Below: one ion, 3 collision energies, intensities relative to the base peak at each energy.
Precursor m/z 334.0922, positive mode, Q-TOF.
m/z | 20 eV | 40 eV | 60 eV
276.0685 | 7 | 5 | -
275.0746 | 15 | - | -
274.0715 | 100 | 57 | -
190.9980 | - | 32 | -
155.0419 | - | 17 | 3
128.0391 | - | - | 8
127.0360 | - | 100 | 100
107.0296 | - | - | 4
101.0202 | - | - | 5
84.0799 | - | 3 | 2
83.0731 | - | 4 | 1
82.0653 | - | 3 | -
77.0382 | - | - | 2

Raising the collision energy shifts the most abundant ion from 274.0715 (C12H14F2NO2S+) to 127.0360 (C7H5F2+).
Q: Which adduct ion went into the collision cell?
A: [M+H]+
Q: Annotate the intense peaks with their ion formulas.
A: 274.0715 C12H14F2NO2S+; 190.9980 C7H5F2O2S+; 127.0360 C7H5F2+
Q: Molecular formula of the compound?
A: C14H17F2NO4S
Q: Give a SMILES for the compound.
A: O=C(O)CC1CCCCN1S(=O)(=O)c1cccc(C(F)F)c1
Q: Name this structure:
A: 2-{1-[3-(difluoromethyl)benzenesulfonyl]piperidin-2-yl}acetic acid
